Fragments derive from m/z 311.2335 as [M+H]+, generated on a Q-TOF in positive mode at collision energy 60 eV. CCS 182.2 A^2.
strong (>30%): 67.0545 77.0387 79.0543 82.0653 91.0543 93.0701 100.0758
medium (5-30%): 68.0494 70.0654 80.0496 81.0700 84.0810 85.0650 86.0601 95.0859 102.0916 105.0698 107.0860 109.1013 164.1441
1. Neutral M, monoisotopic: 310.2256
2. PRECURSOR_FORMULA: C17H31N2O3+
3. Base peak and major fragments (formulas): 100.0758 C5H10NO+, 93.0701 C7H9+, 91.0543 C7H7+, 82.0653 C5H8N+, 81.0700 C6H9+, 79.0543 C6H7+, 77.0387 C6H5+, 67.0545 C5H7+
4. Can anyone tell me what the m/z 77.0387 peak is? C6H5+
5. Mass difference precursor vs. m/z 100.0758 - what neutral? C12H21NO2
6. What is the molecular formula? C17H30N2O3
7. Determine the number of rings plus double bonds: 4
8. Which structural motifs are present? amide, alcohol, tertiary amine, pyrrolidine
9. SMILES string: O=C(CN1CC(O)CC1C1CCCCC1)NCC1CCCO1
